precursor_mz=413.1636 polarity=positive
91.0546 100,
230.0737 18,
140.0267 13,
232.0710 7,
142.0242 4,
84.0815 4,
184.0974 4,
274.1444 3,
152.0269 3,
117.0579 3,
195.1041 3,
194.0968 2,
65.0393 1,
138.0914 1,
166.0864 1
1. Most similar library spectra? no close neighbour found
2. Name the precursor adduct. [M+H]+
3. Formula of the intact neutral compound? C23H25ClN2O3
4. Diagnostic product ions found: 91.0546 = benzyl/tropylium; 84.0815 = tetrahydropyridinium (piperidine type)
5. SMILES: O=C(C1CC(=O)N(c2cccc(Cl)c2)C1)N1CCC(OCc2ccccc2)CC1
6. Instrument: Bruker timsTOF Pro 2
7. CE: 40 eV
8. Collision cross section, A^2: 194.9
